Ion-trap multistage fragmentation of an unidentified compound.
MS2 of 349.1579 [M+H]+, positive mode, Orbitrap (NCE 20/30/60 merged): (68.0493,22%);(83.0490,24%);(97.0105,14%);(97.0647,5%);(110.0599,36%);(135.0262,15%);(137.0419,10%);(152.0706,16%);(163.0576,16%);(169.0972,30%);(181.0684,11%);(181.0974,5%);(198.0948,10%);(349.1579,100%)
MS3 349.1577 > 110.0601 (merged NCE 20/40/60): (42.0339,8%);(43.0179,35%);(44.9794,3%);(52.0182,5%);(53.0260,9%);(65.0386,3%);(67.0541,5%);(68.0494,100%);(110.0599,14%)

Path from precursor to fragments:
C18H25N2O3S+ -(C12H17NO2S)-> C6H8NO+
- Which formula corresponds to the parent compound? C18H24N2O3S
- Which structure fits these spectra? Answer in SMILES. Cc1noc(C)c1CCC(=O)NCC1(c2ccsc2)CCOCC1
